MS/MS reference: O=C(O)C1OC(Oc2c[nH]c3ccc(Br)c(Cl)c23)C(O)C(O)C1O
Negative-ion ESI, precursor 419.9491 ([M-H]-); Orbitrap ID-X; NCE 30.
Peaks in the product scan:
(59.013,0.38) C2H3O2- / (71.013,0.22) C3H3O2- / (75.008,0.20) C2H3O3- / (78.918,0.19) Br- / (85.029,0.52) C4H5O2- / (89.024,0.12) C3H5O3- / (95.013,0.15) C5H3O2- / (99.008,0.20) C4H3O3- / (113.024,0.82) C5H5O3- / (117.019,0.13) C4H5O4- / (242.908,0.28) / (243.916,1.00) C8H4BrClNO-
